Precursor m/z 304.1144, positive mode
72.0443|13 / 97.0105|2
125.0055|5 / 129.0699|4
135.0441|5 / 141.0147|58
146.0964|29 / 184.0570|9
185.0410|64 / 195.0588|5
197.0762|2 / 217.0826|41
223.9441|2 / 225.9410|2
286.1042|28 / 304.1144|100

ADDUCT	[M+H]+
FORMULA	C17H15F2NO2
SMILES	O=C(c1c(F)cccc1F)N1CCOC(c2ccccc2)C1
INSTRUMENT	Orbitrap ID-X
COLLISION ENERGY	NCE 20%
